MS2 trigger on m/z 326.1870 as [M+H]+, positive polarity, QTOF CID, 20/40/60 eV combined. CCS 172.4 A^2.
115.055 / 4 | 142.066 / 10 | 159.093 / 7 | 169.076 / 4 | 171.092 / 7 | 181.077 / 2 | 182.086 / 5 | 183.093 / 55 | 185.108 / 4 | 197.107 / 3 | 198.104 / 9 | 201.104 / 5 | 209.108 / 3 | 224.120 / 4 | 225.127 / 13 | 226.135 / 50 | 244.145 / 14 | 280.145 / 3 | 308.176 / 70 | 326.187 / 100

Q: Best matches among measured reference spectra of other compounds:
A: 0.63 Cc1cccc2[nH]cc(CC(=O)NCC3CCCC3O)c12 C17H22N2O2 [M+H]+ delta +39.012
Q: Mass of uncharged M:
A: 325.1790
Q: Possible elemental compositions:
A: C16H24FN3O3 (-1.4 ppm), C19H23N3O2 (+2.1 ppm), C14H21F2N7 (-9.0 ppm); 27 CHNOPSFCl formulas within 10 ppm
Q: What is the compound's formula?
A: C19H23N3O2
Q: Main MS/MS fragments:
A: 308.176 C19H22N3O+; 244.145 C14H18N3O+; 226.135 C14H16N3+; 183.093 C12H11N2+; 142.066 C10H8N+
Q: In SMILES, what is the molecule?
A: O=C(C1CCC1)N1CCN(c2nc3ccccc3cc2CO)CC1
Q: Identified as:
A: [2-(4-cyclobutanecarbonylpiperazin-1-yl)quinolin-3-yl]methanol
